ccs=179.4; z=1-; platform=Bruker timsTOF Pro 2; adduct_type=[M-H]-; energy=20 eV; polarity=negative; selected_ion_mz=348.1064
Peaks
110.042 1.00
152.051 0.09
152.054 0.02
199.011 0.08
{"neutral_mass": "349.1148", "formula": "C18H20FNO3S", "rdbe": "9", "groups": "amide; benzene ring; aryl fluoride", "smiles": "O=C(CS(=O)Cc1ccccc1OC(C)C)Nc1cccc(F)c1"}
